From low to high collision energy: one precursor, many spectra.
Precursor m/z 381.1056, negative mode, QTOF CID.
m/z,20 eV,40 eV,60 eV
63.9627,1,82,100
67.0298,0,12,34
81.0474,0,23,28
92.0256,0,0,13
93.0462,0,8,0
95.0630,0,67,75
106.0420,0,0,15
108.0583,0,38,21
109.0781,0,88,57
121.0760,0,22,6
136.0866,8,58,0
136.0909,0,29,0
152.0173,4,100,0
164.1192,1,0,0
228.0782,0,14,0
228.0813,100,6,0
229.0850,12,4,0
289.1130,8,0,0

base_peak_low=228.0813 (C9H14N3O2S-); base_peak_high=63.9627 (O2S-)
{"adduct": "[M-H]-", "formula": "C16H22N4O3S2", "smiles": "CCn1cc(C2CS(=O)(=O)CCN2C(=O)NCCc2ccsc2)cn1"}
